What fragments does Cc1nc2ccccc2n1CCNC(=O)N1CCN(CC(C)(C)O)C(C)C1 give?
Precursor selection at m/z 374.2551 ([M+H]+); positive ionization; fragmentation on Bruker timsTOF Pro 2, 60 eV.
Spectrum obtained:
above 30% of base peak: 98.0973 / 113.0718 / 127.0876
5-30%: 81.0709 / 84.0817 / 97.0763 / 112.1128 / 133.0770 / 141.1030 / 153.1035 / 202.0987 / 224.1764 / 242.1876
below 5%: 87.0556 / 95.0856 / 146.0845
Collision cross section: 184.0
